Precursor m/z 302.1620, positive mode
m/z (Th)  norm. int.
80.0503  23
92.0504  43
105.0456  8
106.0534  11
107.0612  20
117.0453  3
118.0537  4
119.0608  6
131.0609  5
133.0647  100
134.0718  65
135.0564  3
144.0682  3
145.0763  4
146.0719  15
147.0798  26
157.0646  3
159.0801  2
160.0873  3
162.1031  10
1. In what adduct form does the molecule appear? [M+H]+
2. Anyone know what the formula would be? C15H19N5O2
3. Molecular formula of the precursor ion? C15H20N5O2+
4. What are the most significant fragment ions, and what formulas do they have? 157.0646 C11H9O+, 92.0504 C6H6N+, 80.0503 C5H6N+
5. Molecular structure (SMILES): O1CCCC(C(=O)Nc2ccccc2-n2nnnc2CC)C1
6. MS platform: Bruker timsTOF Pro 2
7. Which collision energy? 60 eV
8. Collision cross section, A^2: 167.4
